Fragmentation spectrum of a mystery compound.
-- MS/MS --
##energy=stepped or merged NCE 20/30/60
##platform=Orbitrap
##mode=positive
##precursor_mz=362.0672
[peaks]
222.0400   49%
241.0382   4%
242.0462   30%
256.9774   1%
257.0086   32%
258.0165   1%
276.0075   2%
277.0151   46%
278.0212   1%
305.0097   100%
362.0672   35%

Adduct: [M+H]+
Neutral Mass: 361.0605
Precursor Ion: C15H13ClF4N3O+
Fragments: 305.0097 C12H6ClF4N2O+, 277.0151 C11H6ClF4N2+, 257.0086 C11H5ClF3N2+, 242.0462 C11H6F4N2+, 241.0382 C11H5F4N2+, 222.0400 C11H5F3N2+
Formula: C15H12ClF4N3O
Rdbe: 9
Groups: amide; benzene ring; imidazole; trifluoromethyl; aryl fluoride; aryl chloride
Smiles: Cn1cc(C(F)(F)F)nc1-c1cc(C(=O)NC2CC2)c(Cl)cc1F
